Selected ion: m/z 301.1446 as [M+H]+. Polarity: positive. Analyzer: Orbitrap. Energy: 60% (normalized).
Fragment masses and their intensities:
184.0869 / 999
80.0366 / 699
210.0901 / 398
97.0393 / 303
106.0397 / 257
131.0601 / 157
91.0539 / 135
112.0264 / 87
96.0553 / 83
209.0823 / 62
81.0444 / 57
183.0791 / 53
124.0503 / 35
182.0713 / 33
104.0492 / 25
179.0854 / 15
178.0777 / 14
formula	C19H16N4
smiles	c1ccccc1CNc1c(-c2ccccc2)nc2ncccn12
